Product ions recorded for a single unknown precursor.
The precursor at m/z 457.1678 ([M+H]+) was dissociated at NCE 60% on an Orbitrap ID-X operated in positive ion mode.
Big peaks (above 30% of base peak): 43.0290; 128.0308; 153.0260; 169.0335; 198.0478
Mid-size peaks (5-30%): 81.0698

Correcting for [M+H]+, the parent compound comes out at 457.1678 - 1.0073 = 456.1605 Da.
Searched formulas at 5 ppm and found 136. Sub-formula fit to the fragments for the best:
C13H20F4N10O4 0.0 ppm, 100%
C17H24N6O9 +0.1 ppm, 100%
C21H24F4N4OS -0.4 ppm, 100%
C12H29N10O3PS2 +0.5 ppm, 100%
C23H22F2N4O4 -0.9 ppm, 100%
C23H22F2N4O4 and C17H24N6O9 explain the fragments about equally well. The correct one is C23H22F2N4O4 (-0.9 ppm, RDBE 14).
Candidate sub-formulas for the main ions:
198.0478 C8H6F2N3O+, loss of C15H17NO3
128.0308 C6H4F2N+, loss of C17H19N3O4
81.0698 C6H9+, loss of C17H14F2N4O4
43.0290 CH3N2+, loss of C22H20F2N2O4
These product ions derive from O=C(O)CC1CCC(c2ccc(NC(=O)c3nnc(Nc4ccc(F)c(F)c4)o3)cc2)CC1, molecular formula C23H22F2N4O4.
